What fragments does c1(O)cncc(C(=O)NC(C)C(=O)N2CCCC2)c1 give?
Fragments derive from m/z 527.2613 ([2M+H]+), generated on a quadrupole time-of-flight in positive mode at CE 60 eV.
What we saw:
high, >30% | 122.0252 165.0662
mid, 5-30% | 72.0812 193.0595
Ion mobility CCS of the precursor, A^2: 265.0
